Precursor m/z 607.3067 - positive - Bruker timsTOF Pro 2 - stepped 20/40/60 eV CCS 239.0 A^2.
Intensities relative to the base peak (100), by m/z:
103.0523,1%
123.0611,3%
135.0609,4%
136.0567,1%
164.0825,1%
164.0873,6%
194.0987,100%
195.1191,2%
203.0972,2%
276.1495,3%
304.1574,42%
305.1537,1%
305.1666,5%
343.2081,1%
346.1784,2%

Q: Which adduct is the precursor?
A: [2M+H]+
Q: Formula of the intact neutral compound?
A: C15H18FN5O
Q: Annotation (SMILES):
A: C1C(c2ccc(F)cc2)OCCN1Cc1nnnn1C1CC1
